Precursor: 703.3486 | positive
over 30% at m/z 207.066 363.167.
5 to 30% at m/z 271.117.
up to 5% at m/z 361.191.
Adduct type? [2M+Na]+
What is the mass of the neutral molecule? 340.1787
Deduce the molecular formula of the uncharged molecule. C20H24N2O3
Which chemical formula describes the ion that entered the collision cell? C40H48N4NaO6+
Which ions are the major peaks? 363.167 C20H24N2NaO3+
Which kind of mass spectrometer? Bruker timsTOF Pro 2
Energy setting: 60 eV
Collision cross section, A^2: 279.3
